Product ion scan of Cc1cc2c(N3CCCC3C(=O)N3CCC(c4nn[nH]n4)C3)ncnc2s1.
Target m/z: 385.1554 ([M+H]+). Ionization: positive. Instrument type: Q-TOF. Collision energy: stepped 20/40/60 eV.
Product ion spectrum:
149.017 10
164.041 4
190.044 4
191.053 4
203.051 3
218.075 100
220.073 7
246.070 46
248.068 3
315.127 3
342.137 4
385.156 13
Ion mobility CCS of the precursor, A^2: 187.4
